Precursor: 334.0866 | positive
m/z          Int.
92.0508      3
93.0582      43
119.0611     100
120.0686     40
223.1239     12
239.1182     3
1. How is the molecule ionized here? [M+H]+
2. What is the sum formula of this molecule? C15H15N3O4S
3. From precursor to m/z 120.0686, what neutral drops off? C8H8NO4S
4. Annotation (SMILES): Cc1ccc(C)c(S(=O)(=O)N2CCc3cnccc32)c1[N+](=O)[O-]
5. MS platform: Bruker timsTOF Pro 2
6. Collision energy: 40 eV
7. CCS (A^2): 168.4
